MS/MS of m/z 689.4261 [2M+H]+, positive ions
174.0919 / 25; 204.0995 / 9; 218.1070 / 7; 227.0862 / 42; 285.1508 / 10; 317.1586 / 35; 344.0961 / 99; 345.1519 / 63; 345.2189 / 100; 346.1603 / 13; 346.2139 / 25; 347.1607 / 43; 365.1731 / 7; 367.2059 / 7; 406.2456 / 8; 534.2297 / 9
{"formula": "C20H28N2O3", "fragments": "345.2189 C20H29N2O3+, 174.0919 C11H12NO+", "groups": "methoxy, urea, benzene ring, pyrrolidine", "smiles": "C=C(C)C1OCCC1CNC(=O)N1CCCC1c1ccccc1OC", "instrument": "Bruker timsTOF Pro 2", "collision_energy": "20/40/60 eV combined", "ccs": "252.5"}
